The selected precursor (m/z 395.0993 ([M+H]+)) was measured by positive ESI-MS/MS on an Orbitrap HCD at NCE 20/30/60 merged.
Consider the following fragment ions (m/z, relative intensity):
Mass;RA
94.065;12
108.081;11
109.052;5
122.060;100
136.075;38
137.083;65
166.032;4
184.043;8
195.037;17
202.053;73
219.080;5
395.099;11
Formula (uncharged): C14H17F3N4O4S. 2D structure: CNC(=O)C1CCS(=O)(=O)C12CN(C(=O)c1n[nH]c(C(F)(F)F)c1C)C2.
